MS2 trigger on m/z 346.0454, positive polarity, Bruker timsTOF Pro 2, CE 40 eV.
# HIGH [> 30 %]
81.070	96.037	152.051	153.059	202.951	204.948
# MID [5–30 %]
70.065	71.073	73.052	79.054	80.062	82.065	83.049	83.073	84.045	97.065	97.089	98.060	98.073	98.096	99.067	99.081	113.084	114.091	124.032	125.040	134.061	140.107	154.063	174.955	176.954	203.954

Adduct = [M+H]+
Neutral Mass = 345.0376
Precursor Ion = C14H18BrFNO3+
Fragments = 202.951 C7H5BrFO+; 153.059 C8H8FNO+; 152.051 C8H7FNO+; 124.032 C7H5FO+; 113.084 C6H11NO+; 96.037 C6H5F+; 81.070 C6H9+; 79.054 C6H7+
Formula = C14H17BrFNO3
Rdbe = 6
Groups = amide, benzene ring, aryl fluoride, aryl bromide
Smiles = O=C(COc1ccc(F)cc1Br)NCC1CCCOC1
Name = 2-(2-bromo-4-fluorophenoxy)-N-[(oxan-3-yl)methyl]acetamide
